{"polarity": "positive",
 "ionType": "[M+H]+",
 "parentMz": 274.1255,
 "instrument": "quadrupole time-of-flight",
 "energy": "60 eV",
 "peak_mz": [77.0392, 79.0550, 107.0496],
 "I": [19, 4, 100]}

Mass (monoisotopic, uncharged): 273.1176. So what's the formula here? C13H17F2NO3. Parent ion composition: C13H18F2NO3+. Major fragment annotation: 107.0496 C7H7O+. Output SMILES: CN(Cc1ccc(OC(F)F)cc1)C1COCC1O.
